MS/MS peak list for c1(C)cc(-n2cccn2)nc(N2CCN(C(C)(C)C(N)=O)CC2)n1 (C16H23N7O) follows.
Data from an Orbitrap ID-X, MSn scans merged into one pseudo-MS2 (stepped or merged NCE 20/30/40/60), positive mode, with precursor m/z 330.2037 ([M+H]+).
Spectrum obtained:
high: 202.109, 228.125, 285.183, 330.204. mid: 58.065, 84.081, 134.071, 176.093, 259.167. low: 107.060, 119.061, 245.151.
